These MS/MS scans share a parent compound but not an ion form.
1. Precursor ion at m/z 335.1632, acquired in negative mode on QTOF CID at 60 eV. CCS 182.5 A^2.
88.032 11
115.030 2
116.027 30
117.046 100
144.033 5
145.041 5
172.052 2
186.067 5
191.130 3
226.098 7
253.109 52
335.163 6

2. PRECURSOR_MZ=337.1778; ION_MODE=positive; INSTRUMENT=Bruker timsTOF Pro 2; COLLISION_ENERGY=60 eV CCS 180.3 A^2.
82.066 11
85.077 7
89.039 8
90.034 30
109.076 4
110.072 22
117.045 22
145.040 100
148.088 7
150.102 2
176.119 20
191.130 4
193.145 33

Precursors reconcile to 336.1705 from 335.1632 as [M-H]-; 336.1705 from 337.1778 as [M+H]+.
{"formula": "C18H20N6O", "fragments": "from the [M+H]+ precursor, 193.145 C10H17N4+; 145.040 C8H5N2O+; 117.045 C7H5N2+; 110.072 C5H8N3+; 90.034 C6H4N+", "smiles": "O=C(c1n[nH]c2ccccc12)N1CCC(c2nnc3n2CCC3)CC1"}
